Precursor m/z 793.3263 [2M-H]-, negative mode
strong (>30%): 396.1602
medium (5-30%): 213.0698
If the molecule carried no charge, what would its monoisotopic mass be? 397.1671
What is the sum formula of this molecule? C18H27N3O5S
In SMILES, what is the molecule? CCc1nc(S(=O)(=O)N2CCC(C3CCCO3)C2C(=O)O)cn1CC1CC1
Instrument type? Bruker timsTOF Pro 2
CE: 40 eV
Collision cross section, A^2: 273.6
